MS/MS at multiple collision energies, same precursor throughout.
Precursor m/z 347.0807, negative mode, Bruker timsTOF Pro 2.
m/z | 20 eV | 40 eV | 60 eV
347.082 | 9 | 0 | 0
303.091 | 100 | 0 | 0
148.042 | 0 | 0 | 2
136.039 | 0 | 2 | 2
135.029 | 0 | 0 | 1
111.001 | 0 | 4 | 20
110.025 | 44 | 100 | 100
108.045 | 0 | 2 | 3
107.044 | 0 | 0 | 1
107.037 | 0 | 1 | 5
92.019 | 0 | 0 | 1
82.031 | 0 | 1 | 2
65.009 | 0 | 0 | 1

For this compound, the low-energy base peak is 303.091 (C16H16ClN2O2-) and the high-energy base peak is 110.025 (C5H4NO2-).
{"adduct": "[M-H]-", "fragments": "303.091 C16H16ClN2O2-, 111.001 C6H4Cl-, 110.025 C5H4NO2-", "formula": "C17H17ClN2O4", "smiles": "CN1CCC(NC(=O)c2cc(C(=O)O)co2)C1c1ccc(Cl)cc1"}
